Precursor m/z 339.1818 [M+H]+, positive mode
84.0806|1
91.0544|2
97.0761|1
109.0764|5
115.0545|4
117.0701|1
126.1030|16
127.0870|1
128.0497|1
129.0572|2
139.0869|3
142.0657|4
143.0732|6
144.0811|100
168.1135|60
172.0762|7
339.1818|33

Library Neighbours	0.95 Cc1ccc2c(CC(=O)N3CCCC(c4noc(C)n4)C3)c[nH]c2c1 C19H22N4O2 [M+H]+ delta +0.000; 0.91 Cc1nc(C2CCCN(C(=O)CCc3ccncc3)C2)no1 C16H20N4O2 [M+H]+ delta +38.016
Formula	C19H22N4O2
Fragments	172.0762 C11H10NO+, 168.1135 C8H14N3O+, 144.0811 C10H10N+, 143.0732 C10H9N+, 142.0657 C10H8N+, 126.1030 C6H12N3+, 115.0545 C9H7+, 109.0764 C6H9N2+
Groups	amide; benzene ring; indole; piperidine
Smiles	Cc1nc(C2CCCN(C(=O)Cc3c[nH]c4c(C)cccc34)C2)no1
Instrument	Bruker timsTOF Pro 2
Collision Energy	stepped 20/40/60 eV
Ccs	181.5
